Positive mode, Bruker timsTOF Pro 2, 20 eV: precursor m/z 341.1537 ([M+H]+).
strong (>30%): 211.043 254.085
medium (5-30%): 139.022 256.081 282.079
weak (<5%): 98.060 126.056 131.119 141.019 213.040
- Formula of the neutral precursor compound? C16H24N2O4S
- Groups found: amide; sulfone; benzene ring
- Proposed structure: CCCNC(=O)C(C)NC(=O)CCS(=O)(=O)c1ccc(C)cc1
